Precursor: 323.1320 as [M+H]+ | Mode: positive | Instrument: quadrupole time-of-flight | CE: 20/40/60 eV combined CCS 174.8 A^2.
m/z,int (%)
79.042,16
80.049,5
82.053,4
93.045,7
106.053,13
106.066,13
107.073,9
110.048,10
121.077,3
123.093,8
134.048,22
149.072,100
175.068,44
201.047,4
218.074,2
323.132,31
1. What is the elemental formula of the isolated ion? C15H17F2N4O2+
2. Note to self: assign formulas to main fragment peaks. 201.047 C8H7F2N2O2+, 175.068 C7H9F2N2O+, 80.049 C5H6N+
3. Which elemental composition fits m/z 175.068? C7H9F2N2O+
4. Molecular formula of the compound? C15H16F2N4O2
5. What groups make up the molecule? urea; pyridine
6. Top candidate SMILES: CC(NC(=O)Nc1cccc(OCC(F)F)n1)c1ccncc1
